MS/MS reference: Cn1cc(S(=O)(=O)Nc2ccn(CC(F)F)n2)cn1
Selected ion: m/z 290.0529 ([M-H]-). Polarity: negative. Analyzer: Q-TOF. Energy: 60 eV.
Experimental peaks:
#MZ  Int.  ion
77.9662  2  NO2S-
81.0460  100  C4H5N2-
145.0077  18  C4H5N2O2S-
224.0256  2  C7H6N5O2S-
CCS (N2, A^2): 162.2
